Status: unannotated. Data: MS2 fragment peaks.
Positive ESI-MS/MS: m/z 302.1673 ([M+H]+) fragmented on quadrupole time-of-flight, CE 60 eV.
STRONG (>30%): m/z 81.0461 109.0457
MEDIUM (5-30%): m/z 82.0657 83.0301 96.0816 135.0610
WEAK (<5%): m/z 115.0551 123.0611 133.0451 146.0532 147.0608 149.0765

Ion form [M+H]+; neutral M computed as 302.1673 - 1.0073 = 301.1600.
20 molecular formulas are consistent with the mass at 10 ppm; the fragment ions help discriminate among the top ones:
C14H21F2N3O2 -0.5 ppm, 94%
C15H25FNO2P -2.2 ppm, 94%
C17H20FN3O +3.3 ppm, 100%
C14H24FN3OS -7.9 ppm, 92%
Since C17H20FN3O explains more fragment intensity than any rival, it was chosen (+3.3 ppm, RDBE 9).
Consistent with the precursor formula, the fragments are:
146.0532 C10H7F+, loss of C7H14N3O
135.0610 C9H8F+, loss of C8H13N3O
133.0451 C9H6F+, loss of C8H15N3O
123.0611 C8H8F+, loss of C9H13N3O
109.0457 C7H6F+, loss of C10H15N3O; fluorobenzyl
96.0816 C6H10N+, loss of C11H11FN2O
82.0657 C5H8N+, loss of C12H13FN2O
The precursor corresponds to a C17H20FN3O species with structure O=C(Cn1cccn1)N1CCC(Cc2ccc(F)cc2)CC1.
